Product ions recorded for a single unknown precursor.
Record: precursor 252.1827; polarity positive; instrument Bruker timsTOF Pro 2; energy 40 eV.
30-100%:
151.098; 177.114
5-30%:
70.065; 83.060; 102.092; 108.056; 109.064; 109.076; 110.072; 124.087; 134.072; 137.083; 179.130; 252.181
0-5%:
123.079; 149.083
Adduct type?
[M+H]+
Assign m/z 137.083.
C6H9N4+
Product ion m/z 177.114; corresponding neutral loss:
C3H9NO
What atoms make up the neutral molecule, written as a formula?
C12H21N5O
Give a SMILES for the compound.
COCCN1CCN(c2cc(C)nc(N)n2)CC1
